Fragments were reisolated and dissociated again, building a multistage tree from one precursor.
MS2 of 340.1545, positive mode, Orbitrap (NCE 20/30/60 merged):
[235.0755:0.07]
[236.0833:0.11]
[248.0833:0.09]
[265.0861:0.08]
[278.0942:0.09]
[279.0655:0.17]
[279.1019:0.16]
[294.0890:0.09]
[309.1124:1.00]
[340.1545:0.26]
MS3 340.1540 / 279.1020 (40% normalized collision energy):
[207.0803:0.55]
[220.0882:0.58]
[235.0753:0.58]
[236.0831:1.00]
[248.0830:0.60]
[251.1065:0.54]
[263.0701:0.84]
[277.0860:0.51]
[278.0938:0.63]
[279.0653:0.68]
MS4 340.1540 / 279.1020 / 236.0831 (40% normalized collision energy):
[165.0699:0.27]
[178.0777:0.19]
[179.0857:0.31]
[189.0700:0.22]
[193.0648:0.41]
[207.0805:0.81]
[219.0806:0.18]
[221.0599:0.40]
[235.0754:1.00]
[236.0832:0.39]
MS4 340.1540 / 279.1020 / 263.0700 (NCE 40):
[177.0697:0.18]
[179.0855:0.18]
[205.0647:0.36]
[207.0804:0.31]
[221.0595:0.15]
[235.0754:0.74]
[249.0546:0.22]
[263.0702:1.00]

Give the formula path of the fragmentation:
C20H22NO4+, minus C2H7NO gives C18H15O3+, minus C2H3O gives C16H12O2+
C20H22NO4+, minus C2H7NO gives C18H15O3+, minus CH4 gives C17H11O3+
Adduct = [M+H]+
Formula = C20H21NO4
Smiles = COc1ccc2c(c1OC)CC1c3c(cc4c(c3-2)OCO4)CCN1C
Name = Crebanine
Reported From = Stephania venosa, Stephania bancroftii, Stephania cephalantha, Stephania abyssinica and others
